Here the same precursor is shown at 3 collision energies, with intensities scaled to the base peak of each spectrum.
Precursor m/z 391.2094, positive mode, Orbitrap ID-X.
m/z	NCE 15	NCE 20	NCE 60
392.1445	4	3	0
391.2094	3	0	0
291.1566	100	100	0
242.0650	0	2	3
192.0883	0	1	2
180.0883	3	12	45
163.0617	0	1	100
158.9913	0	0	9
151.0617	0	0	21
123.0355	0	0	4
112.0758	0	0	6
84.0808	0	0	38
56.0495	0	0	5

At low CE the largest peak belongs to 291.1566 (C13H19N6O2+); by high CE, 163.0617 (C7H7N4O+) is largest.
1. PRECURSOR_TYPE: [M+H]+
2. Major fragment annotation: 291.1566 C13H19N6O2+; 180.0883 C7H10N5O+; 163.0617 C7H7N4O+; 151.0617 C6H7N4O+; 84.0808 C5H10N+
3. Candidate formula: C18H26N6O4
4. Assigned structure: COc1ccc2nnc(CNC(=O)C3CCCN(C(=O)OC(C)(C)C)C3)n2n1
